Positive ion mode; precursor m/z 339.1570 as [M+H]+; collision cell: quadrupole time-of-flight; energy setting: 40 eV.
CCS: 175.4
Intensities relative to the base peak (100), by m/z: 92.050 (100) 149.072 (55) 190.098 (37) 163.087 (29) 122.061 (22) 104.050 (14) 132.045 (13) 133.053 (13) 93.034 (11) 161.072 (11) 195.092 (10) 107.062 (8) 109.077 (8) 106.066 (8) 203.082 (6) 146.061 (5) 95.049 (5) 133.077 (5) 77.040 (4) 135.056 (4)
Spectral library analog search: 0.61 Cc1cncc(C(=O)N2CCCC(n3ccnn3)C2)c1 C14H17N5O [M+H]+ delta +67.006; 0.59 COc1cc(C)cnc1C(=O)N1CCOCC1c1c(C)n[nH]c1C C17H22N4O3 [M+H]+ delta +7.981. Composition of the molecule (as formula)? C17H18N6O2. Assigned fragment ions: 190.098 C10H12N3O+; 163.087 C9H11N2O+; 161.072 C9H9N2O+; 149.072 C8H9N2O+; 132.045 C8H6NO+; 109.077 C6H9N2+; 107.062 C6H7N2+; 92.050 C6H6N+. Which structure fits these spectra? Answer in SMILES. O=C(CCNC(=O)Cn1nnc2ccccc21)NCc1cccnc1.
